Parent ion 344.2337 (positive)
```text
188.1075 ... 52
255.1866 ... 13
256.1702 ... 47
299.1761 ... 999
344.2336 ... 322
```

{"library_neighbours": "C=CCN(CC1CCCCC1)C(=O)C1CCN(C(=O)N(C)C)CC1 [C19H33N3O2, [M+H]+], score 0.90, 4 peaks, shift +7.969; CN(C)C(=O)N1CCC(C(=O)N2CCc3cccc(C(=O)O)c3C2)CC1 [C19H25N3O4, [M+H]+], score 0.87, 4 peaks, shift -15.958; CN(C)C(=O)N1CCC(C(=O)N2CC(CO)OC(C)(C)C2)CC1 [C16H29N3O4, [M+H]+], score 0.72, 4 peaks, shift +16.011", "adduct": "[M+H]+", "candidate_formulas": "C13H29N9S (-0.7 ppm), C20H29N3O2 (+1.3 ppm), C17H30FN3O3 (-2.0 ppm), C13H26FN9O (+5.8 ppm), C16H25N9 (+9.1 ppm); 21 CHNOPSFCl formulas within 10 ppm", "formula": "C20H29N3O2", "fragments": "299.1761 C18H23N2O2+, 256.1702 C17H22NO+, 188.1075 C12H14NO+", "neutral_losses": "C2H7N (dimethylamine or ethylamine) to 299.1761", "smiles": "CN(C)C(=O)N1CCC(C(=O)N2CCCCCc3ccccc32)CC1", "name": "4-(1,2,3,4,5,6-hexahydro-1-benzazocine-1-carbonyl)-N,N-dimethylpiperidine-1-carboxamide", "instrument": "Bruker timsTOF Pro 2", "collision_energy": "20 eV", "ccs": "183.3"}
